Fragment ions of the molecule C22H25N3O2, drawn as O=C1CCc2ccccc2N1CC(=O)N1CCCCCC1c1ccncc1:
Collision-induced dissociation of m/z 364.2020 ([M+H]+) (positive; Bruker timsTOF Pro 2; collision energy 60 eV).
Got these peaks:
115.0547|59, 117.0579|194, 130.0657|63, 132.0812|999, 147.0923|61, 160.0764|51, 176.1313|79
Ion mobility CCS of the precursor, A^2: 190.9
